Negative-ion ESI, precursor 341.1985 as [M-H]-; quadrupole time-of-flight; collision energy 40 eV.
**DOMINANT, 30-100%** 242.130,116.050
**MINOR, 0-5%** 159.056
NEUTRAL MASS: 342.2056
PRECURSOR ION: C19H25N4O2-
FRAGMENTS: 242.130 C14H16N3O-, 116.050 C8H6N-
FORMULA: C19H26N4O2
RDBE: 9
GROUPS: amide; urea; benzene ring; indole; piperidine
SMILES: CC(C)(C)NC(=O)N1CCC(NC(=O)c2cc3ccccc3[nH]2)CC1
